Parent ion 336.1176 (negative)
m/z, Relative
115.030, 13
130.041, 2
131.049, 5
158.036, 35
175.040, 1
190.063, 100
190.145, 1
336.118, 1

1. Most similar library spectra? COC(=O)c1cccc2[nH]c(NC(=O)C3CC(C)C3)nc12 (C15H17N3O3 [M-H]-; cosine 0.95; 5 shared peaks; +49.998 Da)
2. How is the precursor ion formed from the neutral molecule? [M-H]-
3. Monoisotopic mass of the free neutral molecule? 337.1238
4. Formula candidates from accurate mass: C10H23Cl2F2N5O (+0.3 ppm), C16H17F2N3O3 (+3.2 ppm), C10H19N5O8 (+4.5 ppm), C16H20ClF4N (+8.4 ppm); 58 CHNOPSFCl formulas within 10 ppm
5. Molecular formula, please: C16H17F2N3O3
6. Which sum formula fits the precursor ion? C16H16F2N3O3-
7. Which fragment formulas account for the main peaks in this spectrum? 190.063 C9H8N3O2-; 158.036 C8H4N3O-; 115.030 C7H3N2-
8. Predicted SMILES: COC(=O)c1cccc2[nH]c(NC(=O)C3CCC(F)(F)CC3)nc12
9. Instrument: Bruker timsTOF Pro 2
10. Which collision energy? 40 eV
11. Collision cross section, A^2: 179.8
